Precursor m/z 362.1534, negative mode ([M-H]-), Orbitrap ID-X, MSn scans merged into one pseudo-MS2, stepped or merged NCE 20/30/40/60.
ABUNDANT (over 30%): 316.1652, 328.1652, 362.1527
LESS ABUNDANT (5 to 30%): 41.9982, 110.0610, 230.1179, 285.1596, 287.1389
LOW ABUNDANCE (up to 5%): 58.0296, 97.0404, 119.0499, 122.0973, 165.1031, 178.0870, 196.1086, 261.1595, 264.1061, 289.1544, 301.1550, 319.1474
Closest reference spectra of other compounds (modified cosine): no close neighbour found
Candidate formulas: C19H18FN7 (-0.3 ppm), C15H29ClF3NOS (-1.0 ppm), C18H25N3O3S (-2.7 ppm), C9H24F2N7O4P (+3.1 ppm); 35 CHNOPSFCl formulas within 5 ppm
Which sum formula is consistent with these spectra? C18H25N3O3S
Marker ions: 41.9982 = cyanate
Sum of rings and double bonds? 8
Q: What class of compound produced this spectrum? Biotin and derivatives
Which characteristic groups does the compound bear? amide, phenol, urea, thioether, benzene ring
Which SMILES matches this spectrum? O=C(CCCCC1SCC2NC(=O)NC21)NCCc1ccc(O)cc1
Compound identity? Biotinyl tyramide
